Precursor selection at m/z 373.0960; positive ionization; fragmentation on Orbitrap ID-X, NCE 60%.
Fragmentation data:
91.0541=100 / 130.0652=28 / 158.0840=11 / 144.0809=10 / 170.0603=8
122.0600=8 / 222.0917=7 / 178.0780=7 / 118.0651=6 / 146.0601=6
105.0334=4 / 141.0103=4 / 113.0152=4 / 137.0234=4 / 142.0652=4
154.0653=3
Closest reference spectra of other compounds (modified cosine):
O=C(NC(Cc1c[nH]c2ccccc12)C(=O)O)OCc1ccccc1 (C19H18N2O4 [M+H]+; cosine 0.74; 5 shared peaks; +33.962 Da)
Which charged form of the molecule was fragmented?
[M+H]+
What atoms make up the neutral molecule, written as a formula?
C19H17ClN2O4
Main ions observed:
158.0840 C10H10N2+, 130.0652 C9H8N+, 91.0541 C7H7+
Resolved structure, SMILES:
O=C(COc1ccc(Cl)cc1)NC(Cc1c[nH]c2ccccc12)C(=O)O
